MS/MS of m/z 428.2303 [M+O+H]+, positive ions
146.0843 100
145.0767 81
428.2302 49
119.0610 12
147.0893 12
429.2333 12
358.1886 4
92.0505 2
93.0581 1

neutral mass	411.2270
formula	C22H29N5O3
fragments	358.1886 C18H24N5O3+; 146.0843 C9H10N2+; 145.0767 C9H9N2+; 119.0610 C7H7N2+
smiles	c1(C2CCCO2)noc(C2(OCC)CCN(Cc3cn4cc(C)ccc4n3)CC2)n1
instrument	Bruker timsTOF Pro 2
collision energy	20/40/60 eV combined
ccs	211.9
